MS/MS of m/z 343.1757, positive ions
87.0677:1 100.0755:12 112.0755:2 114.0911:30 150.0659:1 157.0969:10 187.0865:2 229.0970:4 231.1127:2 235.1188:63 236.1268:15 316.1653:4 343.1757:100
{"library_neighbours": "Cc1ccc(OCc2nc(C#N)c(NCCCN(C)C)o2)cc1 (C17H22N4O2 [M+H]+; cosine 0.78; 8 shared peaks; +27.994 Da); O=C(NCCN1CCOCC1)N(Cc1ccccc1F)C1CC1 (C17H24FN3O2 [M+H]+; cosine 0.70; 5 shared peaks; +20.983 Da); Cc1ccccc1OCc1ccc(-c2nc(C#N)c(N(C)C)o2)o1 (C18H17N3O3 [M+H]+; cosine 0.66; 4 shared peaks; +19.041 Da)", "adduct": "[M+H]+", "candidate_formulas": "C13H23ClN8O (+0.3 ppm), C16H24F2N4S (-1.6 ppm), C18H22N4O3 (-2.2 ppm), C11H27FN6OS2 (+3.6 ppm), C11H28ClN6O2P (-4.6 ppm); 26 CHNOPSFCl formulas within 5 ppm", "formula": "C18H22N4O3", "neutral_losses": "CHN (hydrogen cyanide) to 316.1653", "smiles": "C(Oc1ccccc1C)c1nc(C#N)c(NCCN2CCOCC2)o1", "instrument": "Orbitrap ID-X", "collision_energy": "NCE 20"}
